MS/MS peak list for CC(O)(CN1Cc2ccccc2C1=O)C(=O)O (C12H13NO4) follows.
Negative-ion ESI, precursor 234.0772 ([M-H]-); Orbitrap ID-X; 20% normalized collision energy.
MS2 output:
mz 57.0341 intens 0.03; mz 132.0449 intens 0.35; mz 144.0448 intens 0.11; mz 188.0709 intens 0.49; mz 216.0657 intens 0.19; mz 234.0762 intens 1.00
